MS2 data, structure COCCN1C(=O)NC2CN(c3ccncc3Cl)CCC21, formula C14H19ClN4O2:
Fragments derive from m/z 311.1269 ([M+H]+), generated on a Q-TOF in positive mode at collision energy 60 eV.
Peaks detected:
{"peaks": [
  {"mz": 78.0349, "ab": 11},
  {"mz": 111.9953, "ab": 22},
  {"mz": 113.0030, "ab": 18},
  {"mz": 114.0107, "ab": 17},
  {"mz": 128.0141, "ab": 9},
  {"mz": 139.0061, "ab": 27},
  {"mz": 141.0219, "ab": 100},
  {"mz": 193.0533, "ab": 11}
]}
CCS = 165.4
